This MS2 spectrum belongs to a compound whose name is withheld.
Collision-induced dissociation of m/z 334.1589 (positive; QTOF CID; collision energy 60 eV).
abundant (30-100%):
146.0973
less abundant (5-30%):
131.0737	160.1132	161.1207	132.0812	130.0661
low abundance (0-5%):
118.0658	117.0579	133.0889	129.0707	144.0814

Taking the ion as [M+H]+, the neutral mass is 334.1589 - 1.0073 = 333.1516 Da.
45 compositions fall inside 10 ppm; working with C17H23N3O2S (+1.6 ppm; RDBE 8).
Main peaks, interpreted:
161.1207 C11H15N+, loss of C6H9N2O2S
160.1132 C11H14N+, loss of C6H10N2O2S
146.0973 C10H12N+, loss of C7H12N2O2S
132.0812 C9H10N+, loss of C8H14N2O2S
131.0737 C9H9N+, loss of C8H15N2O2S
130.0661 C9H8N+, loss of C8H16N2O2S
Suggested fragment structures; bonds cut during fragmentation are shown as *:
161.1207 *N1CCCc2cccc(CC)c21
160.1132 *N1CCCc2cccc(CC)c21
146.0973 *Cc1cccc2c1N(*)CCC2
132.0812 *c1cccc2c1N(*)CCC2
It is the C17H23N3O2S compound drawn as c1cc(CC)c2c(c1)CCCN2S(=O)(=O)c1cn(C(C)C)cn1.
